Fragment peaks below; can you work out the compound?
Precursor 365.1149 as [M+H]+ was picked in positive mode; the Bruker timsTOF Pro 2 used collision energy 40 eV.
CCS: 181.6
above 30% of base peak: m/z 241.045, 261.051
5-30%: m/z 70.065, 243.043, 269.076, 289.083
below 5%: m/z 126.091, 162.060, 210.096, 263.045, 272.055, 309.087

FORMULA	C15H19F3N2O3S
RDBE	6
SMILES	CCC(=O)N1CCC(Nc2ccc(S(C)(=O)=O)cc2C(F)(F)F)C1
